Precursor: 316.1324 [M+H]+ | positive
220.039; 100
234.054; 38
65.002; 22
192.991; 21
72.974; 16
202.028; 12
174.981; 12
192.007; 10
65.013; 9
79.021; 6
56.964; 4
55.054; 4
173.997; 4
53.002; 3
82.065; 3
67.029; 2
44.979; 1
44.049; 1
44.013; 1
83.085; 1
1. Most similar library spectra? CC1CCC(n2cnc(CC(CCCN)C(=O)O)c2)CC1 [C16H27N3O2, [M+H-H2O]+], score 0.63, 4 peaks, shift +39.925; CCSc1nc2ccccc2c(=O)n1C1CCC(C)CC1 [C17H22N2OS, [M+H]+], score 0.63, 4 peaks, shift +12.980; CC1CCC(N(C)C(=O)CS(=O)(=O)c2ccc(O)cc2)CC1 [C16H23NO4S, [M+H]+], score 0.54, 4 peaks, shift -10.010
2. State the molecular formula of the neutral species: C13H21N3O4S
3. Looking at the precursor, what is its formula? C13H22N3O4S+
4. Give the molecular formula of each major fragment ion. 234.054 C7H12N3O4S+, 220.039 C6H10N3O4S+, 202.028 C6H8N3O3S+, 174.981 C4H3N2O4S+, 173.997 C4H4N3O3S+, 82.065 C5H8N+, 65.013 C3HN2+, 55.054 C4H7+
5. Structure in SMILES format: CCN(C1CCCCC1)S(=O)(=O)c1cc(C(=O)OC)n[nH]1
6. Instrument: Orbitrap ID-X, MSn scans merged into one pseudo-MS2
7. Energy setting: NCE 15/20/40/60 merged
